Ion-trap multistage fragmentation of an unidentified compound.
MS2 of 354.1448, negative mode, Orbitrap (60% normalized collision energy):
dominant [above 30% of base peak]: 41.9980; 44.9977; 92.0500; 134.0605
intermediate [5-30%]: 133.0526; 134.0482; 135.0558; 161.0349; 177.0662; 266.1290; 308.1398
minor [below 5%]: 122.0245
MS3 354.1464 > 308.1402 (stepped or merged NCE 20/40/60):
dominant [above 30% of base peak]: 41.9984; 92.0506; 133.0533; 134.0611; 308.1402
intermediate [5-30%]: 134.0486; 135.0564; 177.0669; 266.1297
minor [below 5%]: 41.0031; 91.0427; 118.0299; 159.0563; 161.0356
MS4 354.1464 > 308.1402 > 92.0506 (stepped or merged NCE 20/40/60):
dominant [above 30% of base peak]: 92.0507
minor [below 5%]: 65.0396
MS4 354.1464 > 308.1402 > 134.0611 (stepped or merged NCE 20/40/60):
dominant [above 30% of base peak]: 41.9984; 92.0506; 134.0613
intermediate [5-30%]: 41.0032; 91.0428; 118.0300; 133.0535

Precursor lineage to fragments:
C19H20N3O4- -(CH2O2)-> C18H18N3O2- -(C12H12N2O2)-> C6H6N-
C19H20N3O4- -(CH2O2)-> C18H18N3O2- -(C10H10N2O)-> C8H8NO-
ADDUCT: [M+HCOO]-
FORMULA: C18H19N3O2
SMILES: CC(=O)Nc1ccc(C(=O)NCc2ccc(C3CC3)nc2)cc1
NAME: N-[(6-cyclopropylpyridin-3-yl)methyl]-4-acetamidobenzamide
